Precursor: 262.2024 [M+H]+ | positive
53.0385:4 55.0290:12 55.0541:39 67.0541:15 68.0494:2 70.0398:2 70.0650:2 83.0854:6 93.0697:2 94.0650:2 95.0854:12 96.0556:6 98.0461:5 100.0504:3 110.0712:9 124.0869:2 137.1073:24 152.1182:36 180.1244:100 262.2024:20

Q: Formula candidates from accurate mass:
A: C14H23N5 (-0.9 ppm), C13H27NO4 (+4.3 ppm)
Q: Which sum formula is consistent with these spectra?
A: C14H23N5
Q: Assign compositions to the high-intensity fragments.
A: 180.1244 C8H14N5+; 67.0541 C5H7+; 55.0541 C4H7+
Q: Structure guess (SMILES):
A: C1CCC(n2nnnc2N2CCC(C3CC3)C2)CC1
Q: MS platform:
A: Orbitrap ID-X, MSn scans merged into one pseudo-MS2
Q: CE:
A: stepped or merged NCE 20/30/40/60
